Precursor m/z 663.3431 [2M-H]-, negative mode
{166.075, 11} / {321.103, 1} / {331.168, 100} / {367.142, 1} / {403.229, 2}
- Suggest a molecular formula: C16H21FN6O
- Formula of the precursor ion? C32H41F2N12O2-
- MS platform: Bruker timsTOF Pro 2
- Collision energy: 20/40/60 eV combined
- CCS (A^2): 246.2
